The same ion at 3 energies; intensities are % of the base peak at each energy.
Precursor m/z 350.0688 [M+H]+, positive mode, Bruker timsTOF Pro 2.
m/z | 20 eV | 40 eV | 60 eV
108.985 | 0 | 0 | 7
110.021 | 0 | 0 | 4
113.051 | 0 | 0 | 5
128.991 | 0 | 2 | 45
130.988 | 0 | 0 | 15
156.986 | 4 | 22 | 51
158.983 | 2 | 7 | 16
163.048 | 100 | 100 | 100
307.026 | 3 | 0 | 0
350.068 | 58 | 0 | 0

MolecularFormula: C14H12ClF4N3O
Please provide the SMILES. CN(Cc1nccn1CC(F)(F)F)C(=O)c1cc(Cl)ccc1F
